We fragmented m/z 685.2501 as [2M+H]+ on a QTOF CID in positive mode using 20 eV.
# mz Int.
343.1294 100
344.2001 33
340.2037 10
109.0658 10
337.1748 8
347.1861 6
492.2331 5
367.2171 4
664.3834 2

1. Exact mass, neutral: 342.1216
2. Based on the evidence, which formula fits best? C18H18N2O5
3. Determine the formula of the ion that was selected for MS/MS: C36H37N4O10+
4. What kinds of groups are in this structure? carboxylic acid, amide, lactam, benzene ring, furan
5. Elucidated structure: C1(N(CC)C(=O)c2ccc(C(=O)O)o2)CCN(c2ccccc2)C1=O
6. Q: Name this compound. 5-[ethyl(2-oxo-1-phenylpyrrolidin-3-yl)carbamoyl]furan-2-carboxylic acid
